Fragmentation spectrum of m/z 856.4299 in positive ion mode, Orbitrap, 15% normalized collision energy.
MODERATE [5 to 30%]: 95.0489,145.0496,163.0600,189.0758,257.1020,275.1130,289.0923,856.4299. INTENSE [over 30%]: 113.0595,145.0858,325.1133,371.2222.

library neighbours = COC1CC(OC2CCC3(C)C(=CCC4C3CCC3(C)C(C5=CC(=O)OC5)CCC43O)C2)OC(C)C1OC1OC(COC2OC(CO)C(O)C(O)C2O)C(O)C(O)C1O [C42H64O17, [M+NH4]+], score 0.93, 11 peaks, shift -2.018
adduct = [M+NH4]+
formula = C42H62O17
fragments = 371.2222 C23H31O4+; 325.1133 C12H21O10+; 113.0595 C6H9O2+
